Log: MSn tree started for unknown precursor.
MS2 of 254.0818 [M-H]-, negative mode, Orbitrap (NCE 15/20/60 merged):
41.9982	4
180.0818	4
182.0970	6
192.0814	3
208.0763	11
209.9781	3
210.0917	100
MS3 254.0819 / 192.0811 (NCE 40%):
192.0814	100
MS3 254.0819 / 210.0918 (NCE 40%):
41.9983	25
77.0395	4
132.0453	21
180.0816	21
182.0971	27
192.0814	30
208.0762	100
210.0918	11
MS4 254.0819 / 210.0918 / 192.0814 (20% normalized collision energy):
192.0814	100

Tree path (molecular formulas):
C15H12NO3-, minus CH2O3 gives C14H10N-
C15H12NO3-, minus CO2 gives C14H12NO-, minus H2O gives C14H10N-
{"formula": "C15H13NO3", "class": "Benzophenones", "smiles": "Nc1c(CC(=O)O)cccc1C(=O)c1ccccc1", "name": "Amfenac"}
